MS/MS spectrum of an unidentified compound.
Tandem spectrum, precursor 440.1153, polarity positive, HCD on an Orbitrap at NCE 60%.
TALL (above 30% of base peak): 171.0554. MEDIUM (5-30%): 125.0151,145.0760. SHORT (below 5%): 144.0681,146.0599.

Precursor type [M+H]+; M(neutral) = 440.1153 - 1.0073 = 439.1080 Da.
Elemental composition C26H18ClN3O2 (-1.7 ppm, RDBE 19), picked from 125 formulas within 5 ppm.
Fragment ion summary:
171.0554 C10H7N2O+, loss of C16H12ClNO
145.0760 C9H9N2+, loss of C17H10ClNO2
125.0151 C7H6Cl+, loss of C19H13N3O2; chlorobenzyl
Identified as Entasobulin (C26H18ClN3O2); SMILES: n1cccc2cc(NC(=O)C(=O)c3cn(Cc4ccc(Cl)cc4)c4ccccc34)ccc12
